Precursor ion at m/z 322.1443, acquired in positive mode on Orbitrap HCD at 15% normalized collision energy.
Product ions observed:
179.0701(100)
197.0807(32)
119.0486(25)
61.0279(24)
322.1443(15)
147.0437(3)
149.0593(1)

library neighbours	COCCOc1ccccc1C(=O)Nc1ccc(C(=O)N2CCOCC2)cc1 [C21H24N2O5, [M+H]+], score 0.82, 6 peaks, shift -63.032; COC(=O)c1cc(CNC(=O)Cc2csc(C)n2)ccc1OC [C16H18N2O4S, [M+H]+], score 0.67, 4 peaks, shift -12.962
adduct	[M+H]+
neutral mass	321.1365
formula	C20H19NO3
precursor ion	C20H20NO3+
groups	amide; methoxy; benzene ring
smiles	COCCOc1ccccc1C(=O)Nc1cccc2ccccc12
